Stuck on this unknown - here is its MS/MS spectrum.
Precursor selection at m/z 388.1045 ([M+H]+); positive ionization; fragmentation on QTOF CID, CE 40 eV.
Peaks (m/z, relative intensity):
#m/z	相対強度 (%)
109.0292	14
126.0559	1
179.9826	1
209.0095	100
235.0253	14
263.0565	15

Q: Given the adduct [M+H]+, what is the neutral mass? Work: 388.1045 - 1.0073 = 387.0972 Da.
147 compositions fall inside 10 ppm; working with C17H17ClF3N3O2 (+2.8 ppm; RDBE 9).
Peak-by-peak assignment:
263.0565 C11H11ClF3N2+, loss of C6H7NO2
235.0253 C9H7ClF3N2+, loss of C8H11NO2
209.0095 C7H5ClF3N2+, loss of C10H13NO2
109.0292 C6H5O2+, loss of C11H13ClF3N3
Correct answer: c1c(C(F)(F)F)cnc(N2CCC(NC(=O)c3ccc(C)o3)CC2)c1Cl with formula C17H17ClF3N3O2
